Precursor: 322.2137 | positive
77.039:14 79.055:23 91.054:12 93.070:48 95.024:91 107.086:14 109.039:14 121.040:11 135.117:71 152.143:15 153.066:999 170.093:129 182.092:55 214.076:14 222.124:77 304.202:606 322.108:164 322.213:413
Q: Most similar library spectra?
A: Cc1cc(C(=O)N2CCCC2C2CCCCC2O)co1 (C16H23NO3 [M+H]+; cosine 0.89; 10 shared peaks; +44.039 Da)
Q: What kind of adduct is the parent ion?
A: [M+H]+
Q: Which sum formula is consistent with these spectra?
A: C17H27N3O3
Q: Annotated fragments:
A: 304.202 C17H26N3O2+, 222.124 C11H16N3O2+, 182.092 C8H12N3O2+, 170.093 C7H12N3O2+, 153.066 C7H9N2O2+, 135.117 C10H15+, 95.024 C4H3N2O+, 93.070 C7H9+
Q: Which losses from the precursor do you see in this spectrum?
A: H2O (water) to 304.202
Q: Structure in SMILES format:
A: COCCn1ccc(C(=O)N2CCCC2C2CCCCC2O)n1
Q: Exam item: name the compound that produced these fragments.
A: 2-{1-[1-(2-methoxyethyl)-1H-pyrazole-3-carbonyl]pyrrolidin-2-yl}cyclohexan-1-ol
Q: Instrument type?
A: Bruker timsTOF Pro 2
Q: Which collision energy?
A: stepped 20/40/60 eV
Q: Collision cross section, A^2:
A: 179.3
